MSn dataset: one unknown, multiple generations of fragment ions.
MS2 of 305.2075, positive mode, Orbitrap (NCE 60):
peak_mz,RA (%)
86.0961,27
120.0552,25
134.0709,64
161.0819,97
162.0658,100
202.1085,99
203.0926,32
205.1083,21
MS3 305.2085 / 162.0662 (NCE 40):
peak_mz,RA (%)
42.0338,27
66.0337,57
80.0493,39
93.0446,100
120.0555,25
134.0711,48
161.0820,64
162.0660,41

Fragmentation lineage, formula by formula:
C15H25N6O+, minus C7H17N3 gives C8H8N3O+
1. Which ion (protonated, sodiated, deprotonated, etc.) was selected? [M+H]+
2. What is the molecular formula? C15H24N6O
3. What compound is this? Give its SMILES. Cc1nn(C)c(-n2ccnc2C)c1C(=O)NC(C)CN(C)C
